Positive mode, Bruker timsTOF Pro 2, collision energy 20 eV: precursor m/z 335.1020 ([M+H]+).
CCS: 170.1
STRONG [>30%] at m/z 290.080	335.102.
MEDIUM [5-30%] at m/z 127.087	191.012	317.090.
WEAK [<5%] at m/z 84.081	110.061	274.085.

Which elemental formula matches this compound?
C14H14F4N2O3
Annotated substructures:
amide, alcohol, benzene ring, piperidine, trifluoromethyl, aryl fluoride
Translate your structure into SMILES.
NC(=O)C1(O)CCCN(C(=O)c2cc(F)cc(C(F)(F)F)c2)C1
